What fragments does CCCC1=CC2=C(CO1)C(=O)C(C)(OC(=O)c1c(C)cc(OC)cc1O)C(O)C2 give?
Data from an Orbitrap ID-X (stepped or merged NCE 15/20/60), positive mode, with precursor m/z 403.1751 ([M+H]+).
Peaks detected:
STRONG, above 30% of base peak at m/z 165.0548.
MEDIUM, 5-30% at m/z 122.0363.
WEAK, below 5% at m/z 107.0492 150.0314.
